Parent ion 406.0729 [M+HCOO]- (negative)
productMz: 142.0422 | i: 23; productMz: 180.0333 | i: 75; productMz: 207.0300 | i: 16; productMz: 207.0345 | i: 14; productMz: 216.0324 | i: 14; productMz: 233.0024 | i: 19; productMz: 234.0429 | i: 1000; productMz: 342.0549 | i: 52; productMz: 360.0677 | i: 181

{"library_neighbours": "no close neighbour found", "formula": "C18H17Cl2N3O", "groups": "alcohol, nitrile, benzene ring, pyridine, pyrrolidine, aryl chloride", "smiles": "Cc1c(Cl)cnc(N2CCC(O)(Cc3cccc(Cl)c3)C2)c1C#N", "instrument": "Bruker timsTOF Pro 2", "collision_energy": "40 eV", "ccs": "279.5"}
